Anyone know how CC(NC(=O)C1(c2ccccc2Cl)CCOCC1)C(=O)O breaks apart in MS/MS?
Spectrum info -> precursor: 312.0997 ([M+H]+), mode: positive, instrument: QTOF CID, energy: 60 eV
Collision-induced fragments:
Masse 125.016 Int. 999 = C7H6Cl+
Masse 115.055 Int. 272 = C9H7+
Masse 130.078 Int. 255 = C10H10+
Masse 129.070 Int. 241 = C10H9+
Masse 116.062 Int. 214 = C9H8+
Masse 103.055 Int. 213 = C8H7+
Masse 141.071 Int. 196 = C11H9+
Masse 142.078 Int. 193 = C11H10+
Masse 128.063 Int. 91 = C10H8+
Masse 139.032 Int. 86 = C8H8Cl+
Masse 151.031 Int. 66 = C9H8Cl+
Masse 89.039 Int. 55 = C7H5+
Masse 99.000 Int. 47
Masse 77.039 Int. 45 = C6H5+
Masse 102.047 Int. 34 = C8H6+
Masse 137.016 Int. 32 = C8H6Cl+
Masse 165.047 Int. 30 = C10H10Cl+
Masse 162.023 Int. 25 = C10H7Cl+
Masse 101.038 Int. 24 = C8H5+
Masse 127.055 Int. 24 = C10H7+
